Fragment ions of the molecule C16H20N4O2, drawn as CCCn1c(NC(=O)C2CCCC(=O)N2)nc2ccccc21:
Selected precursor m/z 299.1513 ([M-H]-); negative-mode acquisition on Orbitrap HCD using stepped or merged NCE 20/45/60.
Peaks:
S (> 30 %): 132.0565 299.1515. M (5–30 %): 96.0454 131.0483 174.1039.
